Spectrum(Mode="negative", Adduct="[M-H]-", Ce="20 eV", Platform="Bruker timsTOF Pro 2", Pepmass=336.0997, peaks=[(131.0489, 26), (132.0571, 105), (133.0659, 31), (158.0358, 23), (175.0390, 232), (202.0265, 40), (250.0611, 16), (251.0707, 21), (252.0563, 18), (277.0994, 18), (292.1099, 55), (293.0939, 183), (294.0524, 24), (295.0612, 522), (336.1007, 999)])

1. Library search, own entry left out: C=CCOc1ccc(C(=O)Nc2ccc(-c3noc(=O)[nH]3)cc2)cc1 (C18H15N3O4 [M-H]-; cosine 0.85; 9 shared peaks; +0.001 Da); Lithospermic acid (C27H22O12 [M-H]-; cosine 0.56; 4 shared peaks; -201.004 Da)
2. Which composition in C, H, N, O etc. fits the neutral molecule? C18H15N3O4
3. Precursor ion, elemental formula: C18H14N3O4-
4. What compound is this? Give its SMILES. C=CCOc1ccc(C(=O)Nc2cccc(-c3noc(=O)[nH]3)c2)cc1
